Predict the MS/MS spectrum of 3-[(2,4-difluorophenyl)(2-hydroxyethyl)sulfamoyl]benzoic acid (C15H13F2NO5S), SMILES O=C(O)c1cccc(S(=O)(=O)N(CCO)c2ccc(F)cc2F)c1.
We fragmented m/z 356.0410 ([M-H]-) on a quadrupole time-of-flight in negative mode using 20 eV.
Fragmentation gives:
over 30%: 141.0014 356.0423 268.0248. 5 to 30%: 292.0441 129.0155. up to 5%: 156.9962 93.0348 142.9970.
